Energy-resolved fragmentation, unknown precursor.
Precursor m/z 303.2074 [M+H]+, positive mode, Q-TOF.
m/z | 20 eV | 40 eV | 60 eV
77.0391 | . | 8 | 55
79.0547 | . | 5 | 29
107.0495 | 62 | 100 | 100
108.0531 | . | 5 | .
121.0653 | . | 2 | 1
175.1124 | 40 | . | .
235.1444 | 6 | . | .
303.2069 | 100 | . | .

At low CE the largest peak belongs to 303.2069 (C18H27N2O2+); by high CE, 107.0495 (C7H7O+) is largest.
Main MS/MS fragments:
175.1124 C12H15O+, 107.0495 C7H7O+, 79.0547 C6H7+, 77.0391 C6H5+
Anyone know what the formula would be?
C18H26N2O2
Give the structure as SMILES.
CC1CN(Cc2ccccc2OC2CCCC2)CC1C(N)=O
